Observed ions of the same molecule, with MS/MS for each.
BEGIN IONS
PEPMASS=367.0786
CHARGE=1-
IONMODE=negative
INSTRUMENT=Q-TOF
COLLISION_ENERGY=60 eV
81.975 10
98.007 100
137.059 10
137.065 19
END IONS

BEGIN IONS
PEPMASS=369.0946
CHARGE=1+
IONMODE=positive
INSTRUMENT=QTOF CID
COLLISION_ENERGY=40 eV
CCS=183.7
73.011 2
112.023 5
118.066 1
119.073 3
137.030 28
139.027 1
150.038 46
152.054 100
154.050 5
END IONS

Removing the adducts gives 368.0859 from 367.0786 as [M-H]-, 368.0873 from 369.0946 as [M+H]+.
- Candidate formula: C16H20N2O4S2
- Which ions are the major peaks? from the [M+H]+ precursor, 152.054 C8H10NS+, 150.038 C8H8NS+, 137.030 C7H7NS+, 112.023 C5H6NS+
- Can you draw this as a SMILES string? COc1cc(OC)cc(S(=O)(=O)NC(c2ncc(C)s2)C2CC2)c1
- Proper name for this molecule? N-[cyclopropyl(5-methyl-1,3-thiazol-2-yl)methyl]-3,5-dimethoxybenzene-1-sulfonamide
